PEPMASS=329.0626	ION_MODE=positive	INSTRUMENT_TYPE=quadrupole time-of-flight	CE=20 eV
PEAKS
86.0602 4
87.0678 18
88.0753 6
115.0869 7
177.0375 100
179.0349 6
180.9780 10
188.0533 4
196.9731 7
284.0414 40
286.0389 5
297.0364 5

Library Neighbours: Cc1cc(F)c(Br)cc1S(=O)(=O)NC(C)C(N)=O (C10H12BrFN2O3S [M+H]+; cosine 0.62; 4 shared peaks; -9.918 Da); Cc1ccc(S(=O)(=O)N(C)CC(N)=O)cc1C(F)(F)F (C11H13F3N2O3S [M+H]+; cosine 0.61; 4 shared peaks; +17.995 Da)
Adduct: [M+H]+
Neutral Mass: 328.0551
Formula: C13H16N2O4S2
Smiles: COCC(C(N)=O)N(C)S(=O)(=O)c1cc2ccccc2s1
